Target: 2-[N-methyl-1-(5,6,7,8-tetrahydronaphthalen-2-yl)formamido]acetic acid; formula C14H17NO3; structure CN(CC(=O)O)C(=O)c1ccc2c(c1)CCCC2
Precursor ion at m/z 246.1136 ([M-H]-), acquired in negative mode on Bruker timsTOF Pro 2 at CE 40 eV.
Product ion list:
pk 131.0864 28 "C10H11-"
pk 156.0826 6 "C11H10N-"
pk 159.0810 5 "C11H11O-"
pk 170.0976 3 "C12H12N-"
pk 181.0543 10 "C12H7NO-"
pk 182.0977 3 "C13H12N-"
pk 185.0850 100 "C12H11NO-"
pk 196.0762 21 "C13H10NO-"
pk 198.0920 19 "C13H12NO-"
pk 200.1073 71 "C13H14NO-"
CCS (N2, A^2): 178.8
